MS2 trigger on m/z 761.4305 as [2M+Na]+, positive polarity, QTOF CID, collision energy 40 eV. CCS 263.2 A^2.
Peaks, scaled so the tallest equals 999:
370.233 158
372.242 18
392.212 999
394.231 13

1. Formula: C22H28FN3O
2. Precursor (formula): C44H56F2N6NaO2+
